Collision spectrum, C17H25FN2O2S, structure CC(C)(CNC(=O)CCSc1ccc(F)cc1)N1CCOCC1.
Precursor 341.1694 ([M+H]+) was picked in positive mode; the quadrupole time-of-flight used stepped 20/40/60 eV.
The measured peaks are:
**Abundant** 341.1700 [C17H26FN2O2S+], 254.1015 [C13H17FNOS+], 127.0021 [C6H4FS+], 155.0335 [C8H8FS+], 141.0178 [C7H6FS+], 72.0812 [C4H10N+]
**Less abundant** 88.0761 [C4H10NO+], 153.0175 [C8H6FS+], 256.0995, 183.0277 [C9H8FOS+]
**Low abundance** 83.0296, 128.9973, 126.0919 [C7H12NO+], 70.0654 [C4H8N+], 157.0290, 143.0136
CCS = 177.6
